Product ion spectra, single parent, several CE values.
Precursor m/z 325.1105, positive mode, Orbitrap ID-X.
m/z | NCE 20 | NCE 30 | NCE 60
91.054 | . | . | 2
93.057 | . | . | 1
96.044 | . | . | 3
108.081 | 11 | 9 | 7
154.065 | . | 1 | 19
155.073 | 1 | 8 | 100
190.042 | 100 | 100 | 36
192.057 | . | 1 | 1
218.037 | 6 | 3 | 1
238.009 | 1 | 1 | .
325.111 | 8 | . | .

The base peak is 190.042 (C11H9ClN+) when the collision energy is low and 155.073 (C11H9N+) when it is high.
- Identify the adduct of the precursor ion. [M+H]+
- what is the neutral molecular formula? C19H17ClN2O
- Structure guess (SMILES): Cc1ccccc1NC(=O)Cc1cccn1-c1ccc(Cl)cc1
